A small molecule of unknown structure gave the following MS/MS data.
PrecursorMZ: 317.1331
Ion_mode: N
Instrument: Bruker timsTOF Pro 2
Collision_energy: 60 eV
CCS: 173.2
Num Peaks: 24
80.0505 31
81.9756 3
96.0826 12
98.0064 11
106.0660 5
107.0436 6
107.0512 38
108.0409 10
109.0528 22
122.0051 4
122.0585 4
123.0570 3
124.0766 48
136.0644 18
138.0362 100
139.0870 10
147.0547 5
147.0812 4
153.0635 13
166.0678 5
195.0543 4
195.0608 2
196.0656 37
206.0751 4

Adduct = [M-H]-
Formula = C17H22N2O2S
Smiles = C(=O)(NC(C)c1ncc(C)s1)C(C)(C)Cc1ccc(O)cc1
